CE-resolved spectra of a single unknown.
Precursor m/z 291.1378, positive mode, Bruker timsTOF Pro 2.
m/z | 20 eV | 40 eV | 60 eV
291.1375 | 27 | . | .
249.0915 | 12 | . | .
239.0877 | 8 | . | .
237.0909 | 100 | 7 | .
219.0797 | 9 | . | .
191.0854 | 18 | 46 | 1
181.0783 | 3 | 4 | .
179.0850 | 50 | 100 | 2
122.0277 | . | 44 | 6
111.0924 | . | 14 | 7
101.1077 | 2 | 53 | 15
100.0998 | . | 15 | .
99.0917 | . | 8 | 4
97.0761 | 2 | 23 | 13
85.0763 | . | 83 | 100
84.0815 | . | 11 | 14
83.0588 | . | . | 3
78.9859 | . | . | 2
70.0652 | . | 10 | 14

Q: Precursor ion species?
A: [M+H]+
Q: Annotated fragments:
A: 249.0915 C9H17N2O4S+; 237.0909 C8H17N2O4S+; 191.0854 C7H15N2O2S+; 179.0850 C6H15N2O2S+; 122.0277 C3H8NO2S+; 111.0924 C6H11N2+; 101.1077 C5H13N2+; 100.0998 C5H12N2+
Q: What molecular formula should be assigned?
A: C12H22N2O4S
Q: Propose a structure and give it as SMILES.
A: CC1CN(C(=O)COCC2CC2)CCN1S(C)(=O)=O
